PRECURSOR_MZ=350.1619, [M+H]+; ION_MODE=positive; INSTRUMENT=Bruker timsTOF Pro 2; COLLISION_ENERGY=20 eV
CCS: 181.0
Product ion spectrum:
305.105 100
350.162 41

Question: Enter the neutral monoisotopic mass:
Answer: 349.1539
Question: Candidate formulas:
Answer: C19H19N5O2 (+2.1 ppm), C14H20ClN9 (+4.6 ppm), C8H25ClFN9OS (-8.3 ppm); 55 CHNOPSFCl formulas within 10 ppm
Question: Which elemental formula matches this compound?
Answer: C19H19N5O2
Question: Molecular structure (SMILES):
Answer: Cc1nc(-c2cccc(C(=O)Nc3cccc(C(=O)N(C)C)c3)c2)n[nH]1
